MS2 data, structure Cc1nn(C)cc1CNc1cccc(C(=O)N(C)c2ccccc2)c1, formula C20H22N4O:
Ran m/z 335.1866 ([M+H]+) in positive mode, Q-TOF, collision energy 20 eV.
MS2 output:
Ion m/z | rel. int.
:--- | :---
97.077 | 8
109.077 | 15
228.114 | 100
239.119 | 15
335.187 | 8
